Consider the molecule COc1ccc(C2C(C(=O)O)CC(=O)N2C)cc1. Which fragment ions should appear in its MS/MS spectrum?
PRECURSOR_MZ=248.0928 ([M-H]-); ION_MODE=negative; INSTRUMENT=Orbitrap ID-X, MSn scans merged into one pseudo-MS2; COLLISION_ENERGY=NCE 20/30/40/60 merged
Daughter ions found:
```text
{76.0191, 5} C5H2N-
{92.0140, 6} C5H2NO-
{130.0422, 7} C9H6O-
{131.0501, 41} C9H7O-
{132.0578, 100} C9H8O-
{146.0246, 6}
{147.0810, 24} C10H11O-
{248.0922, 35} C13H14NO4-
```
